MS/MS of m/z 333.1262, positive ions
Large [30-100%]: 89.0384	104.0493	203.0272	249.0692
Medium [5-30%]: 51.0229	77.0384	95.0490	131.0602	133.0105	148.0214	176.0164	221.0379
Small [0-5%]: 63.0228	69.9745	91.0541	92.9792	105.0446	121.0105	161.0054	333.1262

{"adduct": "[M+H]+", "candidate_formulas": "C14H24ClF3OS (+0.2 ppm), C17H20N2O3S (-1.6 ppm), C10H23ClFN4O3P (+2.7 ppm); 38 CHNOPSFCl formulas within 5 ppm", "formula": "C17H20N2O3S", "smiles": "CCCCC(=O)Nc1nc(-c2ccccc2)c(C(=O)OCC)s1", "instrument": "Orbitrap ID-X, MSn scans merged into one pseudo-MS2", "collision_energy": "stepped or merged NCE 20/30/40/60"}
